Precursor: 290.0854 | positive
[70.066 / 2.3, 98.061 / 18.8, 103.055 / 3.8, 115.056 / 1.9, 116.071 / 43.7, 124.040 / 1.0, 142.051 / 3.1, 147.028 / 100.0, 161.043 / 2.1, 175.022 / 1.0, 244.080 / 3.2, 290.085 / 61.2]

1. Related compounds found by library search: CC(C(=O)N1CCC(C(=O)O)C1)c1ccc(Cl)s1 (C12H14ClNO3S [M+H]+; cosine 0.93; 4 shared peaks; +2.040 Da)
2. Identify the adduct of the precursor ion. [M+H]+
3. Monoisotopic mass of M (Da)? 289.0773
4. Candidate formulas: C13H9F2N5O (+2.1 ppm), C15H15NO3S (+3.0 ppm), C7H14ClF2N5O3 (+9.7 ppm); 37 CHNOPSFCl formulas within 10 ppm
5. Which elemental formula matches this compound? C15H15NO3S
6. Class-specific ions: 70.066 = pyrrolinium (proline/pyrrolidine immonium)
7. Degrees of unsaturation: 9
8. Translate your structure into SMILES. O=C(O)C1CCN(C(=O)Cc2csc3ccccc23)C1
9. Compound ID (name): 1-[2-(1-benzothiophen-3-yl)acetyl]pyrrolidine-3-carboxylic acid
10. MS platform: Bruker timsTOF Pro 2
11. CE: stepped 20/40/60 eV
12. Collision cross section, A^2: 165.5
